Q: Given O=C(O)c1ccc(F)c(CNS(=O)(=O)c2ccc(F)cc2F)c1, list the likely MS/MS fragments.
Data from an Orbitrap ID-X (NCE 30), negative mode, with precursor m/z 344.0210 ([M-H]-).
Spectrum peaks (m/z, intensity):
> 30 %: m/z 158.9917 186.0026 191.9933 196.0564
5–30 %: m/z 64.9699 157.9840 280.0249 344.0210
